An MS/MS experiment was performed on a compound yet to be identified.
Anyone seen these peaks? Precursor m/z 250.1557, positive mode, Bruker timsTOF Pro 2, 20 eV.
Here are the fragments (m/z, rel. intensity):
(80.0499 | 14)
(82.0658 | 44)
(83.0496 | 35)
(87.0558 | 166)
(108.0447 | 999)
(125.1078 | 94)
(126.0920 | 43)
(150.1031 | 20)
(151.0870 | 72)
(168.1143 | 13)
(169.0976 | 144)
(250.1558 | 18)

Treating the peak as [M+H]+ leaves a neutral of 250.1557 - 1.0073 = 249.1484 Da.
There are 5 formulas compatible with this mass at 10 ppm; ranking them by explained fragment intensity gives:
C13H19N3O2 +2.8 ppm, 97%
C10H20FN3O3 -1.8 ppm, 21%
C8H20ClN7 +6.2 ppm, 6%
C11H24NO3P -3.8 ppm, 5%
C12H24ClNO2 -4.5 ppm, 0%
Going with C13H19N3O2 here - most fragments fit it, +2.8 ppm off, RDBE 6.
Assign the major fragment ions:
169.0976 C8H13N2O2+, loss of C5H7N
151.0870 C8H11N2O+, loss of C5H9NO
126.0920 C7H12NO+, loss of C6H8N2O
125.1078 C7H13N2+, loss of C6H7NO2
108.0447 C6H6NO+, loss of C7H14N2O
87.0558 C3H7N2O+, loss of C10H13NO
82.0658 C5H8N+, loss of C8H12N2O2
Fragmentation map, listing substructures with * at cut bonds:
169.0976 *C(=O)NCCNC(=O)C1CCC1
151.0870 *CCNC(=O)c1cccn1C
126.0920 *CCNC(=O)C1CCC1
108.0447 *C(=O)c1cccn1C
Our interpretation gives N-[2-(cyclobutylformamido)ethyl]-1-methyl-1H-pyrrole-2-carboxamide (C13H19N3O2): O=C(NCCNC(=O)c1cccn1C)C1CCC1
Remember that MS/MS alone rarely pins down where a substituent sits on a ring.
